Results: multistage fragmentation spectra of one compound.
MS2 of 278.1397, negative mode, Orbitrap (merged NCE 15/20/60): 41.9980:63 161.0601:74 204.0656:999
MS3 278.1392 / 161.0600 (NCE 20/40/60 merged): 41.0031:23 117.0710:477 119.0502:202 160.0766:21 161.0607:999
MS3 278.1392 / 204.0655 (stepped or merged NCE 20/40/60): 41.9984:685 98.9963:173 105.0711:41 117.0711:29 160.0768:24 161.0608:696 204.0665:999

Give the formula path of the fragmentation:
C15H20NO4-, minus C5H11NO2 gives C10H9O2-
C15H20NO4-, minus C4H10O gives C11H10NO3-
{"adduct": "[M-H]-", "formula": "C15H21NO4", "smiles": "CC(c1ccccc1)C(NC(=O)OC(C)(C)C)C(=O)O"}
